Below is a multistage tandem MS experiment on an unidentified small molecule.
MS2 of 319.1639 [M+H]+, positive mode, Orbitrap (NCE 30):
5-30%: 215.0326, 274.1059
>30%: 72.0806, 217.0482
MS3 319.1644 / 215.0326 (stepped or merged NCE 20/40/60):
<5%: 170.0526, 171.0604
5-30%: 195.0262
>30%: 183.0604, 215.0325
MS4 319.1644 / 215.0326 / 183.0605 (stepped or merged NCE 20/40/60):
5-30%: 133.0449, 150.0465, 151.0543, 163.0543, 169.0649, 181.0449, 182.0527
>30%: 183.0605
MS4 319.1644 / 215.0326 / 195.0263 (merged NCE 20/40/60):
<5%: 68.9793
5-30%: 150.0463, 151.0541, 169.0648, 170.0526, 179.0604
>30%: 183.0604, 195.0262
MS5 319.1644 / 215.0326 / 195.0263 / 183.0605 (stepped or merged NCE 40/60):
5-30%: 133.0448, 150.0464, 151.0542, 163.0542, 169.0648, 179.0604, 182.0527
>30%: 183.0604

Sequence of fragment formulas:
C18H24FN2S+, minus C5H16N2 gives C13H8FS+, minus S gives C13H8F+
C18H24FN2S+, minus C5H16N2 gives C13H8FS+, minus FH gives C13H7S+
{"formula": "C18H23FN2S", "smiles": "CN(C)CCN(C)Cc1ccccc1Sc1ccccc1F", "name": "N~1~-{2-[(2-fluorophenyl)sulfanyl]benzyl}-N~1~,N~2~,N~2~-trimethyl-1,2-ethanediamine"}
